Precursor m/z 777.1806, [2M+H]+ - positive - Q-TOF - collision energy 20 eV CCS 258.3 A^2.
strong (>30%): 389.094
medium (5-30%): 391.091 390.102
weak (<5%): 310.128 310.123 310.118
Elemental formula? C14H20N4O5S2
